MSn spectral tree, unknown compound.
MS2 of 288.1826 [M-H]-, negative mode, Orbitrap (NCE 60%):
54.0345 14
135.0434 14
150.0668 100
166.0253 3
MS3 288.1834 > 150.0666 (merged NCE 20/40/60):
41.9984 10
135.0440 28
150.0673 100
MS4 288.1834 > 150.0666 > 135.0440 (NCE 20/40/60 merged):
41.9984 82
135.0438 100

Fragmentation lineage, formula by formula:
C15H22N5O- -(C8H14N2)-> C7H8N3O- -(CH3)-> C6H5N3O-
1. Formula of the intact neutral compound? C15H23N5O
2. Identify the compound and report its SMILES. CCc1[nH]nc(NC(=O)c2cc(C(C)(C)C)nn2C)c1C
